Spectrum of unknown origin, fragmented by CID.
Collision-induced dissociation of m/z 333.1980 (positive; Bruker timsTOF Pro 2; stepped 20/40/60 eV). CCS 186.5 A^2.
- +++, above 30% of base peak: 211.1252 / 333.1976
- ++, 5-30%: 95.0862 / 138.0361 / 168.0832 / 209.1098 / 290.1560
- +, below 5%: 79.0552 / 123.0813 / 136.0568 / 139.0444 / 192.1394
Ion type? [M+H]+
Assigned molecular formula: C19H25FN2O2
What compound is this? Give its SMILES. C1(C2CCC2)CC1C(=O)N1CCN(c2ccc(F)cc2OC)CC1
Name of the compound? rac-1-[(1R,2S)-2-cyclobutylcyclopropanecarbonyl]-4-(4-fluoro-2-methoxyphenyl)piperazine
